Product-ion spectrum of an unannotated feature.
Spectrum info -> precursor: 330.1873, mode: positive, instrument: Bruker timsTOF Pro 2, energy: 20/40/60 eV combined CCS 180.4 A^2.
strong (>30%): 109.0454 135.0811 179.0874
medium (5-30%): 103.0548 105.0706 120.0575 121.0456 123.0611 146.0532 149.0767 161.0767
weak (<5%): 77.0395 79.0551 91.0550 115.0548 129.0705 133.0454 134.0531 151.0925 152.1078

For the [M+H]+ case the neutral comes to 330.1873 - 1.0073 = 329.1800 Da.
Taking C20H24FNO2 from the 29 candidates at 10 ppm (+2.8 ppm error, RDBE 9).
Main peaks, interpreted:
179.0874 C11H12FO+, loss of C9H13NO
161.0767 C11H10F+, loss of C9H15NO2
149.0767 C10H10F+, loss of C10H15NO2
146.0532 C10H7F+, loss of C10H18NO2
134.0531 C9H7F+, loss of C11H18NO2
133.0454 C9H6F+, loss of C11H19NO2
123.0611 C8H8F+, loss of C12H17NO2
121.0456 C8H6F+, loss of C12H19NO2
109.0454 C7H6F+, loss of C13H19NO2; fluorobenzyl
Solution: 4-(3-fluorophenyl)-N-[(3-methoxy-4-methylphenyl)methyl]oxan-4-amine (C20H24FNO2), SMILES COc1cc(CNC2(c3cccc(F)c3)CCOCC2)ccc1C.
